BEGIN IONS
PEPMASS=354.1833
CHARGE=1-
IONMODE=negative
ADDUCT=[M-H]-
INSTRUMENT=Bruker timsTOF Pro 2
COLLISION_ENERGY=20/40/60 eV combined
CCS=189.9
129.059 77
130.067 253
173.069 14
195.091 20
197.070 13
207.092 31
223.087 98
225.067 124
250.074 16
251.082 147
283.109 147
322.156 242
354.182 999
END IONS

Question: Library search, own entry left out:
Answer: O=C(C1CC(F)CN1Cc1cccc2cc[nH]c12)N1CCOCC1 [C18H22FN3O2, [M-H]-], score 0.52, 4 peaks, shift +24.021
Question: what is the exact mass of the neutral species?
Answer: 355.1896
Question: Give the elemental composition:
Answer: C20H25N3O3
Question: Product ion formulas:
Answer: 322.156 C19H20N3O2-, 283.109 C16H15N2O3-, 130.067 C9H8N-
Question: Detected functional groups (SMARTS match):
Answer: amide; methoxy; benzene ring; indole; pyrrolidine
Question: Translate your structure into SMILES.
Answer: COC1CC(C(=O)N2CCCC2)N(C(=O)c2cc3ccc(C)cc3[nH]2)C1
